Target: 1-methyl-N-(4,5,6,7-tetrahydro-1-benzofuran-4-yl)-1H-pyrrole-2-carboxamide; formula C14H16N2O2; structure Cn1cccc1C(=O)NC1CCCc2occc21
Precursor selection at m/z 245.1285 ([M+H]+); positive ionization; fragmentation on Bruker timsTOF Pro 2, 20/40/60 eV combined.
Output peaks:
72.0813=5
77.0392=25
78.0350=6
91.0561=6
93.0712=10
94.0297=5
108.0440=20
109.0537=10
119.0480=7
121.0652=100
126.0538=8
151.0885=5
174.0243=6
Collision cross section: 153.3
